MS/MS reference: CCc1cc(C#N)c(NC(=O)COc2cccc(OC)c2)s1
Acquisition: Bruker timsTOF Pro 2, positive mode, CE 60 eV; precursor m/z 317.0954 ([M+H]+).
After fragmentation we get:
(77.038, 100)
(79.054, 11)
(91.054, 9)
(92.026, 65)
(94.041, 13)
(107.049, 21)
(110.037, 14)
(123.013, 8)
(124.022, 10)
(125.060, 13)
(136.022, 10)
(150.025, 69)
